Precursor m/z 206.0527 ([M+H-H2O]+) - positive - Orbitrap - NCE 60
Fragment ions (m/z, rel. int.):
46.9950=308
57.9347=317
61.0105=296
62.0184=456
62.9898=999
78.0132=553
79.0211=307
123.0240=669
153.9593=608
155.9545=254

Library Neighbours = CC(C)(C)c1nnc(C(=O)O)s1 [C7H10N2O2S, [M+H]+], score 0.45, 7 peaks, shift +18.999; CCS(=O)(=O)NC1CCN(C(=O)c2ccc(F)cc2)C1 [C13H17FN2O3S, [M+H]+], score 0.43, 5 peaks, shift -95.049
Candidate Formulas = C5H13N5OS2 (-0.7 ppm), C10H7F2N3O (+1.2 ppm), C12H11ClFN (-1.9 ppm), C7H8F3N3O2 (-3.9 ppm)
Formula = C10H7F2N3O
Smiles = O=C(Nc1ccn[nH]1)c1c(F)cccc1F
Name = CRAC intermediate 1
